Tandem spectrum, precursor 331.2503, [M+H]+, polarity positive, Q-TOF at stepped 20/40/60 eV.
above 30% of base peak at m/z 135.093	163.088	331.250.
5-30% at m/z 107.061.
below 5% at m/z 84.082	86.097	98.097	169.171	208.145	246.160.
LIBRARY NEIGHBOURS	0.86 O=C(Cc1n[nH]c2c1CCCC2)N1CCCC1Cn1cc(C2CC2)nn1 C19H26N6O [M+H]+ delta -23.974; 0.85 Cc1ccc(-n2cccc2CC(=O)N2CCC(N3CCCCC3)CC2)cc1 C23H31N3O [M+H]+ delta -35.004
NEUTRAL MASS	330.2420
FORMULA	C19H30N4O
FRAGMENTS	246.160 C14H20N3O+, 163.088 C9H11N2O+, 135.093 C8H11N2+, 107.061 C6H7N2+
NEUTRAL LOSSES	C5H11N (piperidine) to 246.160
DIAGNOSTIC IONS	84.082 = tetrahydropyridinium (piperidine type)
GROUPS	amide; tertiary amine; piperidine; pyrazole
SMILES	C1CCCCN1C1CCN(C(=O)Cc2cnn3c2CCCC3)CC1
